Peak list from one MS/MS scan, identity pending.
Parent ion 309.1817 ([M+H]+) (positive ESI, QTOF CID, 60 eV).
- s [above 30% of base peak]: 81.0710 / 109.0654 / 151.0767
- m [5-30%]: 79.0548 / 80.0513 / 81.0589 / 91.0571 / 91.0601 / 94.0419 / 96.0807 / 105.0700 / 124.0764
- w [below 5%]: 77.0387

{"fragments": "151.0767 C9H11O2+, 109.0654 C7H9O+, 105.0700 C8H9+, 96.0807 C6H10N+, 94.0419 C6H6O+, 81.0710 C6H9+, 80.0513 C5H6N+, 79.0548 C6H7+", "formula": "C16H24N2O4", "smiles": "Cc1oc(C(C)C)cc1C(=O)N1CCCC(O)(CC(N)=O)C1"}
